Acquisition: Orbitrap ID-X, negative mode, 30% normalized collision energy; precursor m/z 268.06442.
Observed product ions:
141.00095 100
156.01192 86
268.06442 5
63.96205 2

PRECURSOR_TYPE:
[M-H]-
Molecular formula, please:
C12H15NO4S
Which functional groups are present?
carboxylic acid; sulfonamide; benzene ring
Can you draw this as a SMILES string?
O=C(O)C1(NS(=O)(=O)c2ccccc2)CCCC1
